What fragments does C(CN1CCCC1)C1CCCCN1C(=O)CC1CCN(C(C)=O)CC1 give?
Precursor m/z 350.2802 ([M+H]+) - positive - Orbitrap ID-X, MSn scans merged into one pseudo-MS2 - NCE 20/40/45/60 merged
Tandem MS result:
mz_array: [56.0494,67.0416,82.0650,83.0490,84.0805,124.0754,126.0911,188.1181,251.1754,279.2067,350.2799]
intensity_array: [0.05,0.02,0.28,0.04,0.87,0.06,0.42,0.05,0.06,1.00,0.51]
annotation: ["C3H6N+","C4H5N+","C5H8N+","C5H7O+","C5H10N+","C7H10NO+","C7H12NO+","C11H14N3+","C14H23N2O2+","C16H27N2O2+","C20H36N3O2+"]
